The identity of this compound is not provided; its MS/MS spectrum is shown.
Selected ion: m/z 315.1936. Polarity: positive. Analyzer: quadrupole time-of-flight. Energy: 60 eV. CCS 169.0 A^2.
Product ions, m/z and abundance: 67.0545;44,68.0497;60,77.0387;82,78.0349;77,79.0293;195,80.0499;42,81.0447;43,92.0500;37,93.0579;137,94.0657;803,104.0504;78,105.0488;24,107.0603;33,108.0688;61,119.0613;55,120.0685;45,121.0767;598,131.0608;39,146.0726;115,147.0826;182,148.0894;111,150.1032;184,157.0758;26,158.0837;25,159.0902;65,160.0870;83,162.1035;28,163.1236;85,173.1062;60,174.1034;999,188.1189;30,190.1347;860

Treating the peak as [M+H]+ leaves a neutral of 315.1936 - 1.0073 = 314.1863 Da.
Note: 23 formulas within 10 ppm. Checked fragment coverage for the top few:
C13H23FN6O2 -1.0 ppm, 76%
C16H22N6O +2.6 ppm, 98%
C14H27N4O2P -2.7 ppm, 74%
C13H26N6OS -8.1 ppm, 73%
C16H22N6O is favoured by the fragmentation data (+2.6 ppm; RDBE 9).
Fragment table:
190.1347 C11H16N3+, loss of C5H7N3O
174.1034 C10H12N3+, loss of C6H11N3O
150.1032 C8H12N3+, loss of C8H11N3O
146.0726 C8H8N3+, loss of C8H15N3O
121.0767 C7H9N2+, loss of C9H14N4O
93.0579 C6H7N+, loss of C10H16N5O
79.0293 C4H3N2+, loss of C12H20N4O
Fragment-to-structure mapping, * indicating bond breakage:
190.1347 *C1CCN(c2ccnc(C(C)C)n2)C1
146.0726 *c1nccc(N2CCC(*)C2)n1
121.0767 *c1ccnc(C(C)C)n1
79.0293 *c1ccnc(*)n1
Solution: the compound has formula C16H22N6O and SMILES CC(=O)Nc1ccn(C2CCN(c3ccnc(C(C)C)n3)C2)n1.
